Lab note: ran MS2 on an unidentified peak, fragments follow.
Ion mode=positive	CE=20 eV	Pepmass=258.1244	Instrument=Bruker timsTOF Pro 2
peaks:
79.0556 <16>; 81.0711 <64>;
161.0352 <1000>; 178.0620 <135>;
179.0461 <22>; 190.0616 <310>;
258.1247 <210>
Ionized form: [M+H]+. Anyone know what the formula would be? C14H15N3O2. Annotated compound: 3-[5-(furan-2-yl)-1H-pyrazole-3-carbonyl]-3-azabicyclo[4.1.0]heptane. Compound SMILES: O=C(c1cc(-c2ccco2)[nH]n1)N1CCC2CC2C1.
